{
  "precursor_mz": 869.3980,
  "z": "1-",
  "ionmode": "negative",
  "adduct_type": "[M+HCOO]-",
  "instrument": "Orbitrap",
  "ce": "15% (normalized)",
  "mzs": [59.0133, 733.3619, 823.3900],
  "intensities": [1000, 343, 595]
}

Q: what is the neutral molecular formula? C46H56N4O10. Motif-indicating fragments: 59.0133 = acetate or sugar cross-ring ion. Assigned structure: CCC1(O)CC2CN(CCc3c([nH]c4ccccc34)C(C(=O)OC)(c3cc4c(cc3OC)N(C=O)C3C(O)(C(=O)OC)C(OC(C)=O)C5(CC)C=CCN6CCC43C65)C2)C1. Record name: vincristine. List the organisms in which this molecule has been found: Catharanthus roseus, Taxus cuspidata.
